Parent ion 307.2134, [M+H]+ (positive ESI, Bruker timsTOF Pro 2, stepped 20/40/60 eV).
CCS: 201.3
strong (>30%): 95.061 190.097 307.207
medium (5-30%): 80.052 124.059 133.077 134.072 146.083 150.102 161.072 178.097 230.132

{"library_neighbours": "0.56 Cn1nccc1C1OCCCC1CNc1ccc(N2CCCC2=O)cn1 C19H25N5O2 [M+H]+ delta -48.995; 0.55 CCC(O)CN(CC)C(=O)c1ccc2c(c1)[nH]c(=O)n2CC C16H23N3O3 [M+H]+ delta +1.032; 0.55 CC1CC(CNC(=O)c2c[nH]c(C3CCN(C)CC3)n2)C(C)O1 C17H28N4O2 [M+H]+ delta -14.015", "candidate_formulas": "C9H26N10S (-0.5 ppm), C16H26N4O2 (+1.8 ppm), C13H30N4O2S (-9.2 ppm), C14H25F3N4 (+9.8 ppm); 11 CHNOPSFCl formulas within 10 ppm", "formula": "C16H26N4O2", "fragments": "230.132 C13H16N3O+; 190.097 C10H12N3O+; 178.097 C9H12N3O+; 161.072 C9H9N2O+; 146.083 C9H10N2+; 134.072 C7H8N3+; 95.061 C5H7N2+; 80.052 C5H6N+", "smiles": "c1(C2NC(=O)CCC2NC2CC(OC(C)C)C2)ccnn1C"}
